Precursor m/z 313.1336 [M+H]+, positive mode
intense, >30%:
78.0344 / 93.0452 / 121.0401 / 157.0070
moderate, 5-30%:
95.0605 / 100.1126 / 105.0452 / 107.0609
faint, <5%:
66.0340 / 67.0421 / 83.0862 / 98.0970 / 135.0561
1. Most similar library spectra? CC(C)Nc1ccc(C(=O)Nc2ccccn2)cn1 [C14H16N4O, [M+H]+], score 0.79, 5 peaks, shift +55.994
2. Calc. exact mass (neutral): 312.1256
3. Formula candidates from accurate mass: C11H14F2N8O (+1.5 ppm), C13H20N4O3S (+2.3 ppm), C8H21ClN8OS (+5.0 ppm), C14H13FN8 (+5.1 ppm); 40 CHNOPSFCl formulas within 10 ppm
4. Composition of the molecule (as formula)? C13H20N4O3S
5. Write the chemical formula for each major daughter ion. 157.0070 C5H5N2O2S+; 121.0401 C6H5N2O+; 107.0609 C6H7N2+; 105.0452 C6H5N2+; 100.1126 C6H14N+; 95.0605 C5H7N2+; 93.0452 C5H5N2+; 78.0344 C5H4N+
6. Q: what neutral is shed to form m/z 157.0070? C8H16N2O
7. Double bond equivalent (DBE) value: 6
8. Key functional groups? amide, sulfonamide, pyridine, piperidine
9. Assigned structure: CC1CCCN(S(=O)(=O)NCC(=O)Nc2ccccn2)C1
10. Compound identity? 2-{[(3-methylpiperidin-1-yl)sulfonyl]amino}-N-(pyridin-2-yl)acetamide
11. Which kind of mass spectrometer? Bruker timsTOF Pro 2
12. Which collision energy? 60 eV
13. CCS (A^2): 173.1
